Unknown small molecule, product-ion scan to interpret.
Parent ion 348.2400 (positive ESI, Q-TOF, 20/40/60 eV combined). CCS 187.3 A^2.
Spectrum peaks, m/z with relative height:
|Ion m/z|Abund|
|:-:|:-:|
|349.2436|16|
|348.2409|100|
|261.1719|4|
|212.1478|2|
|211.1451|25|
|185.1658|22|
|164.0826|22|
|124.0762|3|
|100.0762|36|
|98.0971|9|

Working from [M+H]+: M = 348.2400 - 1.0073 = 347.2327 Da.
14 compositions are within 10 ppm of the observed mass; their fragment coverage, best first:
C15H30FN5O3 -1.6 ppm, 87%
C18H29N5O2 +1.7 ppm, 87%
C13H30ClN9 +4.2 ppm, 72%
C16H34N3O3P -3.0 ppm, 71%
C15H33N5O2S -8.0 ppm, 70%
Tied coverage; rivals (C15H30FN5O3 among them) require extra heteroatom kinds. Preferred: C18H29N5O2, +1.7 ppm, RDBE 7.
Interpreting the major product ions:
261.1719 C14H21N4O+, loss of morpholine (C4H9NO)
211.1451 C11H19N2O2+, loss of C7H11N3
185.1658 C10H21N2O+, loss of C8H9N3O
164.0826 C8H10N3O+, loss of C10H20N2O
100.0762 C5H10NO+, loss of C13H20N4O; methylene-morpholinium
98.0971 C6H12N+, loss of C12H18N4O2
Rough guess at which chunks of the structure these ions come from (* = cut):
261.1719 *CC1CCCN(C(=O)Nc2cnn(CC3CC3)c2)C1
211.1451 *C(=O)N1CCCC(CN2CCOCC2)C1
185.1658 *N1CCCC(CN2CCOCC2)C1
164.0826 *C(=O)Nc1cnn(CC2CC2)c1
Assigned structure C(C1CCCN(C(=O)Nc2cnn(CC3CC3)c2)C1)N1CCOCC1; molecular formula C18H29N5O2.
Stereochemistry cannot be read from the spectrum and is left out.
